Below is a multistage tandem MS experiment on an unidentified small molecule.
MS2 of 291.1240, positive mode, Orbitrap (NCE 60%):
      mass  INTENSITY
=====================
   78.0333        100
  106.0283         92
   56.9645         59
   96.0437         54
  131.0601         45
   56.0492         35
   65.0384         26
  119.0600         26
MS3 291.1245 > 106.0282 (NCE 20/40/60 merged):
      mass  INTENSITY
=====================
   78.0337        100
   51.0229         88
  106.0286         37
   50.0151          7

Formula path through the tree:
C17H15N4O+ -(C11H11N3)-> C6H4NO+
Question: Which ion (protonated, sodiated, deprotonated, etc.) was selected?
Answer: [M+H-H2O]+
Question: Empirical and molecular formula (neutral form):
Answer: C17H16N4O2
Question: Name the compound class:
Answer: Pyrazoles
Question: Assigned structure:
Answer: Cc1c(NC(=O)c2cccnc2)c(=O)n(-c2ccccc2)n1C
Question: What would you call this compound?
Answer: nifenazone
